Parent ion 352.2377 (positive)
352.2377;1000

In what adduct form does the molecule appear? [M+H]+
Formula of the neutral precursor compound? C22H29N3O
RDBE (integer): 10
Instrument: Orbitrap ID-X
Which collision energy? NCE 20%
